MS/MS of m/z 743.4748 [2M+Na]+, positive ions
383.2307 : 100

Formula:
C21H32N2O3
Assigned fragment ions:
383.2307 C21H32N2NaO3+
Instrument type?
Bruker timsTOF Pro 2
CE:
20/40/60 eV combined
CCS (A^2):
279.7
